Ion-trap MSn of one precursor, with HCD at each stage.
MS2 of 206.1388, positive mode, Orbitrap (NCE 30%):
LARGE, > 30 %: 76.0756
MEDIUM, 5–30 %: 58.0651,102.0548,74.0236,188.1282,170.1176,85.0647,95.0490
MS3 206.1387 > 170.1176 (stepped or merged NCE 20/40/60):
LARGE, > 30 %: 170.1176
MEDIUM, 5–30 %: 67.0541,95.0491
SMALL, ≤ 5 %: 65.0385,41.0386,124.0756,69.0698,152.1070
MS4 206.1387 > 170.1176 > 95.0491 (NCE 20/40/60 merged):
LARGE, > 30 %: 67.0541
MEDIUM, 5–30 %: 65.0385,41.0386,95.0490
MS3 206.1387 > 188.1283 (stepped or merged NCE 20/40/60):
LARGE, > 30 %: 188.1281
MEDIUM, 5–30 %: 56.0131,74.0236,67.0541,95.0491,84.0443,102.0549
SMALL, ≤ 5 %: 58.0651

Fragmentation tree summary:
C9H20NO4+ -(H4O2)-> C9H16NO2+ -(C3H9NO)-> C6H7O+
C9H20NO4+ -(H2O)-> C9H18NO3+
{"adduct": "[M+H]+", "formula": "C9H19NO4", "class": "Fatty Acyls / Fatty amides", "smiles": "CC(C)(CO)C(O)C(=O)NCCCO"}
